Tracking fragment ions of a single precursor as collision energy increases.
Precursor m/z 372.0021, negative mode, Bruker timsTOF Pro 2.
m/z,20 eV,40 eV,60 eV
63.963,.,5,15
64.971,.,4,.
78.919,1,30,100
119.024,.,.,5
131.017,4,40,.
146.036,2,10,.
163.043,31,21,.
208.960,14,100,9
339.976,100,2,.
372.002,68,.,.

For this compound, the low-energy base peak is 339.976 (C12H11BrN3O2S-) and the high-energy base peak is 78.919 (Br-).
ADDUCT: [M-H]-
FRAGMENTS: 339.976 C12H11BrN3O2S-; 163.043 C6H11O3S-; 131.017 C5H7O2S-; 78.919 Br-; 63.963 O2S-
FORMULA: C13H16BrN3O3S
SMILES: COC(CS(=O)(=O)Nc1ncc2[nH]ccc2c1Br)C1CC1
NAME: N-{4-bromo-1H-pyrrolo[2,3-c]pyridin-5-yl}-2-cyclopropyl-2-methoxyethane-1-sulfonamide
